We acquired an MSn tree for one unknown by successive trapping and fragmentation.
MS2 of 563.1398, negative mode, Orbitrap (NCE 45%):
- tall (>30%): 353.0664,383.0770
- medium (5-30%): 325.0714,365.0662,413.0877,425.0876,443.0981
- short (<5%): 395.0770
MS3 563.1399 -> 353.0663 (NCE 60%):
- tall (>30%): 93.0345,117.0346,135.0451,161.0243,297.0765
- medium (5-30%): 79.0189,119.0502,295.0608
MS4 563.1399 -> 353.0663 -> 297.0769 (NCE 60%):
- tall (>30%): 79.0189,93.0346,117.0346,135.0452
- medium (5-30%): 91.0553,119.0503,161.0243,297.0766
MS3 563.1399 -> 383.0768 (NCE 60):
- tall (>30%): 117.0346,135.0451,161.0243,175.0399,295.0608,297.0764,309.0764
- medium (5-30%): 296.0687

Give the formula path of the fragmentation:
C26H27O14- -(C7H14O7)-> C19H13O7- -(C2O2)-> C17H13O5-
C26H27O14- -(C6H12O6)-> C20H15O8-
Precursor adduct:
[M-H]-
What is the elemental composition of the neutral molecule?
C26H28O14
What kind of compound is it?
Flavonoid glycosides
In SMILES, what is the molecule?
c1(=O)cc(-c2ccc(O)cc2)oc2c(C3OC(CO)C(O)C(O)C3O)c(O)c(C3OCC(O)C(O)C3O)c(O)c12
Structure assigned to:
Vicenin-1
